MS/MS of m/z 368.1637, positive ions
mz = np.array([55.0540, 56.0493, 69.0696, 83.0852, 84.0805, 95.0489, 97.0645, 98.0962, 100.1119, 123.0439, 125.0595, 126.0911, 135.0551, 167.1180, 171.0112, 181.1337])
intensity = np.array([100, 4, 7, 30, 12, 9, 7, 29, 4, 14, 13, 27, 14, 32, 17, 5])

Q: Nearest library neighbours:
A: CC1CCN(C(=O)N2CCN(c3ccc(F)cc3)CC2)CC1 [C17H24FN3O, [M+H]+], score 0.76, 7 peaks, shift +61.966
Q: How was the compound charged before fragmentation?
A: [M+H]+
Q: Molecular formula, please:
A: C17H25N3O4S
Q: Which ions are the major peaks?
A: 171.0112 C7H7O3S+, 167.1180 C9H15N2O+, 135.0551 C7H7N2O+, 126.0911 C7H12NO+, 98.0962 C6H12N+, 84.0805 C5H10N+, 83.0852 C6H11+, 55.0540 C4H7+
Q: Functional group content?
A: methoxy, sulfonamide, urea, benzene ring, piperidine
Q: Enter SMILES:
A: C1CN(C(=O)NC2CN(S(=O)(=O)c3ccc(OC)cc3)C2)CCC1C
Q: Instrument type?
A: Orbitrap ID-X
Q: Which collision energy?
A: NCE 60%
